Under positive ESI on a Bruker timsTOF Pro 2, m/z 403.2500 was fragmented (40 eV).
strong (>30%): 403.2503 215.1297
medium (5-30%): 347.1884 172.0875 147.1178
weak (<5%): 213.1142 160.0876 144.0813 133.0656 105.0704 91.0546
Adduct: [M+H]+
Formula: C25H30N4O
Smiles: CC(C)(C)c1ccc(CCC(=O)N2CCn3c(Cc4ccccc4)nnc3C2)cc1
